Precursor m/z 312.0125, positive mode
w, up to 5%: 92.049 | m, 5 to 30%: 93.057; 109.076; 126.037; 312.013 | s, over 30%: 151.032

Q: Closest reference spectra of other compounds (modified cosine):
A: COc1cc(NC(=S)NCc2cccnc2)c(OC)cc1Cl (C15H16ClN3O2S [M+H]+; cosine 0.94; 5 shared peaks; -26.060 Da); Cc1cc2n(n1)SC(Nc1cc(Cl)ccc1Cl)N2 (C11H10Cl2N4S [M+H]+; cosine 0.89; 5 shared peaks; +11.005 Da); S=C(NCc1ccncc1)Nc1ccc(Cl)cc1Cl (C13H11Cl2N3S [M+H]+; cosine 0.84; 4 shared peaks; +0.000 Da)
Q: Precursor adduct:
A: [M+H]+
Q: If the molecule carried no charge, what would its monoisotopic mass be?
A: 311.0051
Q: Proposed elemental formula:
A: C13H11Cl2N3S
Q: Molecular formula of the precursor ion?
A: C13H12Cl2N3S+
Q: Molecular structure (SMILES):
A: c1(CN=C(S)Nc2ccc(Cl)c(Cl)c2)cccnc1
Q: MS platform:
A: Orbitrap ID-X
Q: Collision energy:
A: NCE 30
